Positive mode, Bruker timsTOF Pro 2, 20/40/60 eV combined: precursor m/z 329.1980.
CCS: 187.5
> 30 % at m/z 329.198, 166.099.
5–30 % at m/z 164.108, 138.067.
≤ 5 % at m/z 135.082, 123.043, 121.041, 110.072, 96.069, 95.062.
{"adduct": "[M+H]+", "neutral_mass": "328.1899", "precursor_ion": "C18H25N4O2+", "fragments": "166.099 C8H12N3O+, 164.108 C10H14NO+, 138.067 C6H8N3O+, 135.082 C9H11O+, 95.062 C5H7N2+", "formula": "C18H24N4O2", "rdbe": "9", "groups": "methoxy, urea, benzene ring, pyrazole", "smiles": "CCn1nc(C)c(NC(=O)N2CCc3c(cccc3OC)C2)c1C", "name": "N-(1-ethyl-3,5-dimethyl-1H-pyrazol-4-yl)-5-methoxy-1,2,3,4-tetrahydroisoquinoline-2-carboxamide"}
